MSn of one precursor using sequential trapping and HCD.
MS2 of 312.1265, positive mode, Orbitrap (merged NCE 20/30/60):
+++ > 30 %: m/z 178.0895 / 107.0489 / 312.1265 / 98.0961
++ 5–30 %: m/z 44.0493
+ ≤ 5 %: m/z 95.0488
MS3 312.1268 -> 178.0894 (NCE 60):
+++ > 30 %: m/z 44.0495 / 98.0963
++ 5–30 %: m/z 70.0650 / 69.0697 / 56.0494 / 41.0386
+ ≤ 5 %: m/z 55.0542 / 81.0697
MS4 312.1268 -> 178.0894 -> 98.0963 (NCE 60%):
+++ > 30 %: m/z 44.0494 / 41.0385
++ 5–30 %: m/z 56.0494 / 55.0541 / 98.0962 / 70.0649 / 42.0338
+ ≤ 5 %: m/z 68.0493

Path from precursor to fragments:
C15H22NO4S+ -(C8H6O2)-> C7H16NO2S+ -(CH4O2S)-> C6H12N+
{"adduct": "[M+H]+", "formula": "C15H21NO4S", "smiles": "CS(=O)(=O)C1CCCN(C(=O)Cc2ccc(O)cc2)CC1"}
